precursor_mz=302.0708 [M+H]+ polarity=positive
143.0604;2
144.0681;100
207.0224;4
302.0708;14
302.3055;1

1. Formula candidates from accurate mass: C13H11N5O2S (+0.6 ppm), C13H8F5N3 (-1.0 ppm), C7H17Cl2N7S (-2.6 ppm), C11H18Cl2FNO3 (-4.2 ppm); 25 CHNOPSFCl formulas within 5 ppm
2. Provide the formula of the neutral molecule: C13H11N5O2S
3. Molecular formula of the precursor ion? C13H12N5O2S+
4. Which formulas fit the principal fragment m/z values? 207.0224 C9H7N2O2S+; 144.0681 C9H8N2+
5. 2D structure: Nc1ncc(S(=O)(=O)Nc2cccc3cccnc23)cn1
6. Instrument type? Orbitrap ID-X
7. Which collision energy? NCE 20
